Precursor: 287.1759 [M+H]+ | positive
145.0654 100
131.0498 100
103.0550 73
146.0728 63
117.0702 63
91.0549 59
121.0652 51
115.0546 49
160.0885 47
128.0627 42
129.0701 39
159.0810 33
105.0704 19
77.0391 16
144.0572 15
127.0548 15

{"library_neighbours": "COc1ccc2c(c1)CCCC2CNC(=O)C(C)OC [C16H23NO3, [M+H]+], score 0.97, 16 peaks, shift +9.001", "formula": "C17H22N2O2", "precursor_ion": "C17H23N2O2+", "smiles": "COc1ccc2c(c1)CCCC2CNC(=O)C(C)(C)C#N", "instrument": "Bruker timsTOF Pro 2", "collision_energy": "60 eV", "ccs": "166.6"}
